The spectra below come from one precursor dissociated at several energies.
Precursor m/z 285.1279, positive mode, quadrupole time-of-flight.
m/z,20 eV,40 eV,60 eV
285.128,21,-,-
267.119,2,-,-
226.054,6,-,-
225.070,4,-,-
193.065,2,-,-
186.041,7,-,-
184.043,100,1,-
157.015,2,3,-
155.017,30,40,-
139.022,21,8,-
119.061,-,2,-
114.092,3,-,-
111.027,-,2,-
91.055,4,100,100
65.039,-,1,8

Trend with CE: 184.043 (C8H10NO2S+) dominant early, 91.055 (C7H7+) dominant late.
1. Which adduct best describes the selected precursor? [M+H]+
2. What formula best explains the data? C13H20N2O3S
3. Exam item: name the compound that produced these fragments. 3-(4-methylbenzenesulfonamido)-N-(propan-2-yl)propanamide
4. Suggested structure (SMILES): C(CC(=O)NC(C)C)NS(=O)(=O)c1ccc(C)cc1
